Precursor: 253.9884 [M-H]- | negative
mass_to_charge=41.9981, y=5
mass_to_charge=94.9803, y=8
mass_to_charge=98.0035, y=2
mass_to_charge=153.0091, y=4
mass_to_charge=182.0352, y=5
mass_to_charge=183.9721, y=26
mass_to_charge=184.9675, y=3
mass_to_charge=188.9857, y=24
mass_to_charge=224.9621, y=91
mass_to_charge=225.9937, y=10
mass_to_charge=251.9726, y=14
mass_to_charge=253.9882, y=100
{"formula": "C10H7Cl2N3O", "fragments": "224.9621 C9H3Cl2N2O-, 188.9857 C9H2ClN2O-, 183.9721 C8H4Cl2N-", "diagnostic_ions": "41.9981 = cyanate", "rdbe": "8", "groups": "aniline nitrogen, guanidine, benzene ring, aryl chloride", "smiles": "O=C1CN2Cc3c(ccc(Cl)c3Cl)NC2=N1", "name": "anagrelide", "instrument": "Orbitrap ID-X, MSn scans merged into one pseudo-MS2", "collision_energy": "stepped or merged NCE 20/40/45/60"}
